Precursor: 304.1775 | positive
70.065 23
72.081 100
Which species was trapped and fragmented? [M+H]+
Assigned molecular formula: C15H21N5O2
Product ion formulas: 72.081 C4H10N+, 70.065 C4H8N+
If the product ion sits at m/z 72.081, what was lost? C11H12N4O2
Give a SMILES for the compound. C1CCc2c(C(=O)Nc3ccn(CCN(C)C)n3)noc2C1
Instrument: Bruker timsTOF Pro 2
Collision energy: 60 eV
CCS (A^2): 173.9
